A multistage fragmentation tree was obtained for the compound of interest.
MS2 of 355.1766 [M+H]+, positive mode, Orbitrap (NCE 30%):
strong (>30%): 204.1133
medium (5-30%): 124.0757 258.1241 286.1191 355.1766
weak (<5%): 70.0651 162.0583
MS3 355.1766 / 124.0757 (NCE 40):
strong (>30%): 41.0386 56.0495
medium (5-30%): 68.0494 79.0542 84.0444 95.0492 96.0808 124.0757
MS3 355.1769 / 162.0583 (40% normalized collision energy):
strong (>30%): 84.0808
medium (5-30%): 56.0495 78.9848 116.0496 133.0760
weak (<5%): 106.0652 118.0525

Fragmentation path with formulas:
C19H23N4O3+, minus C12H13N3O2 gives C7H10NO+
Question: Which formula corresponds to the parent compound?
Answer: C19H22N4O3
Question: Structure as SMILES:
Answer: CC1CCCc2cc(-c3noc(C4CC(=O)N(C5CC5)C4)n3)c(=O)[nH]c21
